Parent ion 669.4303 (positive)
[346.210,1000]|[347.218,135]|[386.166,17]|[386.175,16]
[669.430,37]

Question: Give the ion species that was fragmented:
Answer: [2M+Na]+
Question: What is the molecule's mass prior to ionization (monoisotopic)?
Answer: 323.2209
Question: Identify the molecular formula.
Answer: C17H29N3O3
Question: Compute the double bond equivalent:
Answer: 5
Question: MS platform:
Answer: Bruker timsTOF Pro 2
Question: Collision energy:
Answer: 20 eV
Question: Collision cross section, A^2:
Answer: 264.6
